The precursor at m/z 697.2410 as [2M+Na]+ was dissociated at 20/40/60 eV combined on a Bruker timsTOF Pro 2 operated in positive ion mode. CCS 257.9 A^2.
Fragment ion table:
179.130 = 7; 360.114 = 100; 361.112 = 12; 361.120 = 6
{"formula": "C19H19N3OS", "fragments": "360.114 C19H19N3NaOS+"}
